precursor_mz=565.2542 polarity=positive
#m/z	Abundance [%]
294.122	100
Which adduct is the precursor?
[2M+Na]+
Suggest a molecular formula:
C15H17N3O2
Top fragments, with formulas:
294.122 C15H17N3NaO2+
MS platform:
Bruker timsTOF Pro 2
CE:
20/40/60 eV combined
Collision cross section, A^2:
248.3
